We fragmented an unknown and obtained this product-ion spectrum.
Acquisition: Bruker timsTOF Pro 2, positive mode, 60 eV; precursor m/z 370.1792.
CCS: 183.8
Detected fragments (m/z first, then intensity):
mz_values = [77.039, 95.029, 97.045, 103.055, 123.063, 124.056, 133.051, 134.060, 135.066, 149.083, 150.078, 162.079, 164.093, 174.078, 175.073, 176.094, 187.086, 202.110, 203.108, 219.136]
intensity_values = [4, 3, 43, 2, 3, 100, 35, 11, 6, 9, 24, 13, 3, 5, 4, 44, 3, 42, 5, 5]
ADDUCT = [M+H]+
NEUTRAL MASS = 369.1713
PRECURSOR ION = C18H21FN7O+
FRAGMENTS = 219.136 C10H15N6+; 174.078 C8H8N5+; 164.093 C7H10N5+; 135.066 C6H7N4+; 134.060 C8H8NO+; 133.051 C6H5N4+; 124.056 C7H7FN+; 97.045 C6H6F+
FORMULA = C18H20FN7O
RDBE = 12
GROUPS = amide, tertiary amine, aniline nitrogen, benzene ring, piperazine, pyrazole, pyrimidine
SMILES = Cn1ncc2c(N3CCN(C(C(N)=O)c4ccc(F)cc4)CC3)ncnc21
